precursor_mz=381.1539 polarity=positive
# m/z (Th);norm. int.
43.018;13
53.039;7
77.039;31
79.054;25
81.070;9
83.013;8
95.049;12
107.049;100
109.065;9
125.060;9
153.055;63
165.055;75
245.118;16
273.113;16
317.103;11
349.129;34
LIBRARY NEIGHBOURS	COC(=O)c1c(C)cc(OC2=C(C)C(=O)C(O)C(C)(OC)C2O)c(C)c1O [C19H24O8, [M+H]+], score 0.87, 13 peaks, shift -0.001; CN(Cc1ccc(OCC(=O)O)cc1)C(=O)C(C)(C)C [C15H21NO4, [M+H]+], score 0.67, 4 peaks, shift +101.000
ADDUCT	[M+H]+
FORMULA	C19H24O8
PRECURSOR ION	C19H25O8+
FRAGMENTS	349.129 C18H21O7+; 165.055 C9H9O3+; 153.055 C8H9O3+; 107.049 C7H7O+; 77.039 C6H5+
NAME	methyl 2-(4,5-dihydroxy-6-methoxy-3,6-dimethyl-2-oxocyclohex-3-en-1-yl)oxy-4-hydroxy-3,6-dimethylbenzoate
SMILES	COC(=O)c1c(C)cc(O)c(C)c1OC1C(=O)C(C)=C(O)C(O)C1(C)OC
INSTRUMENT	Orbitrap ID-X, MSn scans merged into one pseudo-MS2
COLLISION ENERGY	NCE 15/20/40/60 merged
